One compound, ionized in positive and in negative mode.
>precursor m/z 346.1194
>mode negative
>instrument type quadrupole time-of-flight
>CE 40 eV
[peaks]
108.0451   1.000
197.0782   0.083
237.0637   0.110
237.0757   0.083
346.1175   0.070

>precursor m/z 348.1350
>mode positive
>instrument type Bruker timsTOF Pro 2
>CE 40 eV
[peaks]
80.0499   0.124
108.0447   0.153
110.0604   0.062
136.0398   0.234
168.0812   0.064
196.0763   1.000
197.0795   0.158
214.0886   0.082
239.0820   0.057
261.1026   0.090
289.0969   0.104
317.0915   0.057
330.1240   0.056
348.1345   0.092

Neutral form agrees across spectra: 347.1267 from 346.1194 as [M-H]-, 347.1277 from 348.1350 as [M+H]+.
1. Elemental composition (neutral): C20H17N3O3
2. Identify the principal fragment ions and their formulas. from the [M+H]+ precursor, 289.0969 C18H13N2O2+, 196.0763 C13H10NO+, 136.0398 C7H6NO2+, 108.0447 C6H6NO+, 80.0499 C5H6N+
3. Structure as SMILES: Cn1ccc(C(=O)Nc2cccc(-c3ccc4c(c3)CCO4)n2)cc1=O
